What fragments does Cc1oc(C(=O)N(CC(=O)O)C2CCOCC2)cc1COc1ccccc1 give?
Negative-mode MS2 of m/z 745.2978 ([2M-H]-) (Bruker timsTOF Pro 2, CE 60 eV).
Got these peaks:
m/z = 92.0505 rel = 0.03; m/z = 93.0347 rel = 1.00; m/z = 107.0511 rel = 0.05; m/z = 121.0310 rel = 0.03; m/z = 121.0532 rel = 0.03; m/z = 135.0447 rel = 0.03; m/z = 162.0935 rel = 0.02; m/z = 192.1025 rel = 0.14; m/z = 204.1032 rel = 0.06; m/z = 234.1135 rel = 0.26; m/z = 244.0991 rel = 0.04; m/z = 372.1447 rel = 0.14
CCS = 270.6
